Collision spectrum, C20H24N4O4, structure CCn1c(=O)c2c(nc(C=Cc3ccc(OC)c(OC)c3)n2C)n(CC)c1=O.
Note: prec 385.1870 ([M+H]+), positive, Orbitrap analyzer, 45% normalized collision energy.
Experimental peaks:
intense, 30-100%:
97.0755; 314.1504; 357.1560 [C18H21N4O4+]
moderate, 5-30%:
69.0443; 125.0704; 175.0751; 190.0860; 235.1189 [C11H15N4O2+]; 258.1237; 286.1190; 286.1555; 298.1184; 329.1247 [C16H17N4O4+]; 341.1240 [C17H17N4O4+]; 369.1562 [C19H21N4O4+]; 385.1876 [C20H25N4O4+]
